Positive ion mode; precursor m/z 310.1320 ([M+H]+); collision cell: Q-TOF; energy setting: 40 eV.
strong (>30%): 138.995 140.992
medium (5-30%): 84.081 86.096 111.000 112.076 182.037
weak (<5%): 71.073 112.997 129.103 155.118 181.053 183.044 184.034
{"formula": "C15H20ClN3O2", "smiles": "C=C(C)CN(C)C(=O)NCCNC(=O)c1ccc(Cl)cc1"}
